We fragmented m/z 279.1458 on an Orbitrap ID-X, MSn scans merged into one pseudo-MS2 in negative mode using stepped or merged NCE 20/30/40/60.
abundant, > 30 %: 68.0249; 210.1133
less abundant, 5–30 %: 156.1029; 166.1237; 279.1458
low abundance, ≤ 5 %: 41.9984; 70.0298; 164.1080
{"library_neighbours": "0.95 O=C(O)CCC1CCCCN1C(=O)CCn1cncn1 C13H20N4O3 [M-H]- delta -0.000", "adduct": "[M-H]-", "candidate_formulas": "C13H28O2S2 (0.0 ppm), C11H22F2N4S (-0.9 ppm), C13H20N4O3 (-1.7 ppm); 6 CHNOPSFCl formulas within 5 ppm", "formula": "C13H20N4O3", "fragments": "210.1133 C11H16NO3-, 166.1237 C10H16NO-, 164.1080 C10H14NO-, 156.1029 C8H14NO2-, 70.0298 C3H4NO-, 68.0249 C2H2N3-", "smiles": "O=C(O)CCC1CCCN(C(=O)CCn2cncn2)C1"}
